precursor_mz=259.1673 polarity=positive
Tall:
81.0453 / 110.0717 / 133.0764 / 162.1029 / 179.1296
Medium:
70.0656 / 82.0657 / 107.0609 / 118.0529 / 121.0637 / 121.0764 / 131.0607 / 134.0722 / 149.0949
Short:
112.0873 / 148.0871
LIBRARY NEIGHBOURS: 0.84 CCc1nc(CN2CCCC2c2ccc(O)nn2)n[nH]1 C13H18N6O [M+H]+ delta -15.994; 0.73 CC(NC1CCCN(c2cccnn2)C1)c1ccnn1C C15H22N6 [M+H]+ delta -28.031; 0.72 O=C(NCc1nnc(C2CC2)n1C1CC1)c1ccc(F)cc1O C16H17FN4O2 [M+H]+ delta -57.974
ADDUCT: [M+H]+
FORMULA: C13H18N6
RDBE: 8
SMILES: CCc1nc(CN2CCCC2c2ncccn2)n[nH]1
INSTRUMENT: Bruker timsTOF Pro 2
COLLISION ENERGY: 40 eV
CCS: 159.7
